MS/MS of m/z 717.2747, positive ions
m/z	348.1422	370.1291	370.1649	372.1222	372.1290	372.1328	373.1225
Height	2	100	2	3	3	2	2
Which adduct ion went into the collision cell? [2M+Na]+
Neutral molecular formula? C16H21N5O2S
Which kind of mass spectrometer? Bruker timsTOF Pro 2
Which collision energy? 20 eV
Collision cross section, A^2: 267.0
